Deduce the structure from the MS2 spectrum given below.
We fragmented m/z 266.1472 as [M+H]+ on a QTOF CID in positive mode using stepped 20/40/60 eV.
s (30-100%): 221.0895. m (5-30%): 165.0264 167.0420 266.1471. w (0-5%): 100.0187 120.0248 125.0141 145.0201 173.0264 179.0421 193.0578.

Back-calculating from [M+H]+, 266.1472 - 1.0073 yields a neutral mass of 265.1399 Da.
10 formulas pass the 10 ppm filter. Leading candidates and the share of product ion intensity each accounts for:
C9H15N9O -0.1 ppm, 1%
C9H23N5S2 +1.6 ppm, 69%
C14H17F2N3 +3.3 ppm, 93%
C8H19N5O5 +4.9 ppm, 9%
Flag: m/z 120.0248 has no C9H23N5S2-derived formula; C14H17F2N3 gives C7H3FN+.
In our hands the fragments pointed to C14H17F2N3: +3.3 ppm, RDBE 7.
Explained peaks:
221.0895 C12H11F2N2+, loss of dimethylamine or ethylamine (C2H7N)
193.0578 C10H7F2N2+, loss of C4H11N
179.0421 C9H5F2N2+, loss of C5H13N
167.0420 C8H5F2N2+, loss of C6H13N
165.0264 C8H3F2N2+, loss of C6H15N
145.0201 C8H2FN2+, loss of C6H16FN
Give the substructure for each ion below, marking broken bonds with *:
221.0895 *C1CCN(c2c(F)cc(C#N)cc2F)CC1
Spectrum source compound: CN(C)C1CCN(c2c(F)cc(C#N)cc2F)CC1, C14H17F2N3.
A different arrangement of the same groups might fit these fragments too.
